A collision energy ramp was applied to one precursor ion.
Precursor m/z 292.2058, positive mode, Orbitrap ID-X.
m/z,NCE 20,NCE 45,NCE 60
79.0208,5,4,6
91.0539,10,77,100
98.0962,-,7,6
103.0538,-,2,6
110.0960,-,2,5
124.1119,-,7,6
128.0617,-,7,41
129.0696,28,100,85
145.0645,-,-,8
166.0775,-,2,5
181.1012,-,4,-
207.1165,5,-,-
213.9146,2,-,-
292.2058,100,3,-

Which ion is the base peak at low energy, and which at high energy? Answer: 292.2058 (C21H26N+) and 91.0539 (C7H7+), respectively.
ADDUCT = [M+H-H2O]+
FRAGMENTS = 129.0696 C10H9+; 128.0617 C10H8+; 91.0539 C7H7+
FORMULA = C21H27NO
CLASS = Diphenylmethanes
NAME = Diphenidol
SMILES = c1ccccc1C(O)(CCCN1CCCCC1)c1ccccc1
